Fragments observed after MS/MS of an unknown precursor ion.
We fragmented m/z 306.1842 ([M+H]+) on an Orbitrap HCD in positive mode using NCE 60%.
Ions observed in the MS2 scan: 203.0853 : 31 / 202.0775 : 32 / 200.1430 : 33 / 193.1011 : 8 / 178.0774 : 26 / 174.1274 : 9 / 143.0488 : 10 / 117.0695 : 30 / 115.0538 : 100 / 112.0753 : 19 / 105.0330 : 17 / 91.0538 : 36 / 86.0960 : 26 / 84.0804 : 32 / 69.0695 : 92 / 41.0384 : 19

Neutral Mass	305.1780
Precursor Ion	C21H24NO+
Diagnostic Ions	84.0804 = tetrahydropyridinium (piperidine type)
Formula	C21H23NO
Smiles	O=C(C1CC1(c1ccccc1)c1ccccc1)N1CCCCC1
